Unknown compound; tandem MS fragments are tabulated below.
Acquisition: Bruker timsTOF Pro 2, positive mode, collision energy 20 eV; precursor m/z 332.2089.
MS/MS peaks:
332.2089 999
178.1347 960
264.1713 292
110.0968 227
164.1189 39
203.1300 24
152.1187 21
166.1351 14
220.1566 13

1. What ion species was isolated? [M+H]+
2. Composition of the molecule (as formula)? C17H25N5O2
3. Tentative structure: c1ccn(CC2CCCCN2Cc2noc(C3CCOCC3)n2)n1
4. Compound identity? 1-{[5-(oxan-4-yl)-1,2,4-oxadiazol-3-yl]methyl}-2-[(1H-pyrazol-1-yl)methyl]piperidine
